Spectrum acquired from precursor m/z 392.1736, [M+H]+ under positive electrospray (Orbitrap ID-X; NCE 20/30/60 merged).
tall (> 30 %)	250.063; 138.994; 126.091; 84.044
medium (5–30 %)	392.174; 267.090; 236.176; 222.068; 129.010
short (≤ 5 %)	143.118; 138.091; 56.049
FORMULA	C20H26ClN3O3
PRECURSOR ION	C20H27ClN3O3+
FRAGMENTS	250.063 C13H13ClNO2+; 138.994 C7H4ClO+; 126.091 C7H12NO+
SMILES	CC(C)N1CC(NC(=O)C2CCCN(C(=O)c3ccc(Cl)cc3)C2)CC1=O
